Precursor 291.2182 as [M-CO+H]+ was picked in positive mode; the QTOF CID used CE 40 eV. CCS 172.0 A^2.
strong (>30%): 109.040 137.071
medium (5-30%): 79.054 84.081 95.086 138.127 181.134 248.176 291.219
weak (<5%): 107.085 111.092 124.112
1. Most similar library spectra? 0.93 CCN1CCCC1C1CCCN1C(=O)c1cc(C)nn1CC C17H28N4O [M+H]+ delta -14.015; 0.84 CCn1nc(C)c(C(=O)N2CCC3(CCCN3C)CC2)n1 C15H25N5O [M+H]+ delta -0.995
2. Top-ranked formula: C17H26N4O2
3. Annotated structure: CCc1nn(C)c(CC)c1CC(=O)N1CCCC2C(=O)NCC21
